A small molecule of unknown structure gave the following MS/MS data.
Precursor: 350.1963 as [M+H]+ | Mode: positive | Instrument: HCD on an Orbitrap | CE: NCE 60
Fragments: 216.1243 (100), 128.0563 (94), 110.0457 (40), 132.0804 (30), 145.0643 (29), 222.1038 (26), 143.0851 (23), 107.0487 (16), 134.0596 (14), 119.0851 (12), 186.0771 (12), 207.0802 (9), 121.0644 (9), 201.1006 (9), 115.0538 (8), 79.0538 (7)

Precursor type [M+H]+; M(neutral) = 350.1963 - 1.0073 = 349.1890 Da.
There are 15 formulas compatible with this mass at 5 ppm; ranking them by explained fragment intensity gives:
C20H23N5O -3.5 ppm, 71%
C12H24FN7O4 +4.7 ppm, 63%
C12H27N7O3S -1.7 ppm, 43%
Fragment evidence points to C20H23N5O; deviation -3.5 ppm, 12 rings plus double bonds.
Which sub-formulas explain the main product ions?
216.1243 C11H14N5+, loss of C9H10O
186.0771 C9H8N5+, loss of C11H16O
145.0643 C10H9O+, loss of C10H15N5
143.0851 C11H11+, loss of C9H13N5O
132.0804 C9H10N+, loss of C11H14N4O
121.0644 C8H9O+, loss of C12H15N5
119.0851 C9H11+, loss of C11H13N5O
110.0457 C3H4N5+, loss of C17H20O
107.0487 C7H7O+, loss of C13H17N5
What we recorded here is 5-(4-ethylphenyl)-7-(2-methoxyphenyl)-4,5,6,7-tetrahydro[1,2,4]triazolo[1,5-a]pyrimidin-2-ylamine, with formula C20H23N5O and SMILES CCc1ccc(C2CC(c3ccccc3OC)n3nc(N)nc3N2)cc1.
